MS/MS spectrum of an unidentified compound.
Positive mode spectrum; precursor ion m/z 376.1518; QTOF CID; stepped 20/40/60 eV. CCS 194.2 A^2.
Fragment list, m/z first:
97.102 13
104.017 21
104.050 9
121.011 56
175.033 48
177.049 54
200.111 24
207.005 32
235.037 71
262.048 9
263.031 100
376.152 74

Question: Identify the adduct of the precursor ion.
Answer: [M+H]+
Question: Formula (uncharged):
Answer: C19H25N3OS2
Question: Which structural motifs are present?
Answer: amide, thioether, benzene ring
Question: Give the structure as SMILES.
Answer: CC(SCc1nnc(-c2ccccc2)s1)C(=O)NC1CCCCC1C
